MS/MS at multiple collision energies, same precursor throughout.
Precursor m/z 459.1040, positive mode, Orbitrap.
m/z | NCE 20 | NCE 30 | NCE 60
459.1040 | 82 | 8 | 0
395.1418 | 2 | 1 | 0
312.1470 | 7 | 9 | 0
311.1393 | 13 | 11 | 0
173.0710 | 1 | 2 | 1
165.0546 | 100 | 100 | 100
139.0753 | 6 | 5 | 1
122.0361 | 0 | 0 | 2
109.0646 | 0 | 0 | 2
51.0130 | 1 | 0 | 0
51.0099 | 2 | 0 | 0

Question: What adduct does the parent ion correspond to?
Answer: [M+H]+
Question: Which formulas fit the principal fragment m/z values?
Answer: 311.1393 C18H19N2O3+; 165.0546 C9H9O3+
Question: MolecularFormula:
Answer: C22H22N2O5S2
Question: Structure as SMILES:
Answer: COc1ccc(C(=O)Nc2ccc3c(c2)N(S(=O)(=O)c2cccs2)CCC3)c(OC)c1
